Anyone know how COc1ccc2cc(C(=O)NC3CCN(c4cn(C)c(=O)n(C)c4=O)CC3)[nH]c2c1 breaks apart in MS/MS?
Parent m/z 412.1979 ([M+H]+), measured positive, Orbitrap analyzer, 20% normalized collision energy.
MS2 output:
[148.076,0.07] [C9H10NO+]|[168.077,0.19] [C7H10N3O2+]|[174.055,0.28] [C10H8NO2+]
[220.108,0.02] [C11H14N3O2+]|[222.124,0.17] [C11H16N3O2+]|[239.150,0.16] [C11H19N4O2+]
[265.129,1.00] [C12H17N4O3+]|[412.197,0.48] [C21H26N5O4+]
